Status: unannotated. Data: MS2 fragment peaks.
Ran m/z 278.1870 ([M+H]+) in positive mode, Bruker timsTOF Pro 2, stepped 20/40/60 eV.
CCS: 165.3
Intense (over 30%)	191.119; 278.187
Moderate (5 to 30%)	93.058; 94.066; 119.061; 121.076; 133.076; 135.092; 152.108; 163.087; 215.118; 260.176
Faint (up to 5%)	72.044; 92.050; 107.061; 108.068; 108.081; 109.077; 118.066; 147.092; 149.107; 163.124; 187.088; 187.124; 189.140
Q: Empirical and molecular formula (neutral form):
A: C15H23N3O2
Q: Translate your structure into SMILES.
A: Cc1cnccc1N1CCCC(O)(CC(=O)N(C)C)C1
